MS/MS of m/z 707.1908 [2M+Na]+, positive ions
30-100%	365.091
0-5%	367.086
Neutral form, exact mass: 342.1014. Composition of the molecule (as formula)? C16H17F3N2OS. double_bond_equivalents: 8. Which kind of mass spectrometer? Bruker timsTOF Pro 2. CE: stepped 20/40/60 eV. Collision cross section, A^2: 247.5.
